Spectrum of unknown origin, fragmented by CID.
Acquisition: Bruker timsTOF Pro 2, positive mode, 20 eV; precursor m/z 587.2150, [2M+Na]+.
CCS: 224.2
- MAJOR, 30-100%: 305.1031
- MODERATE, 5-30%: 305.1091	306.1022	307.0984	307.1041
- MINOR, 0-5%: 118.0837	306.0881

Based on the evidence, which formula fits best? C14H19ClN2O2. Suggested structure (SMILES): CC1CN(CCOc2ccc(Cl)cc2)CC1C(N)=O. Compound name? (3S,4S)-1-[2-(4-chlorophenoxy)ethyl]-4-methylpyrrolidine-3-carboxamide.
